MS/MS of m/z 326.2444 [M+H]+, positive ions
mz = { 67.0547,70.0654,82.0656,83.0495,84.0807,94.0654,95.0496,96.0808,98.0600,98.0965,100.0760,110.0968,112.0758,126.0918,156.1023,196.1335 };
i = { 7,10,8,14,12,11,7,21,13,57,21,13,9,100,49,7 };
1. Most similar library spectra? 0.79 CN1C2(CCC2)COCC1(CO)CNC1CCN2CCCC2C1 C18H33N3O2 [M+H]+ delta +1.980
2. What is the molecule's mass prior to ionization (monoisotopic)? 325.2365
3. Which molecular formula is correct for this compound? C17H31N3O3
4. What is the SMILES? CNCC1CCCN(C(=O)C2CCC(CN3CCOCC3)O2)C1
5. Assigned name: rac-methyl({1-[(2R,5S)-5-[(morpholin-4-yl)methyl]oxolane-2-carbonyl]piperidin-3-yl}methyl)amine
6. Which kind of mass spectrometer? Bruker timsTOF Pro 2
7. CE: 60 eV
8. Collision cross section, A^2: 177.2
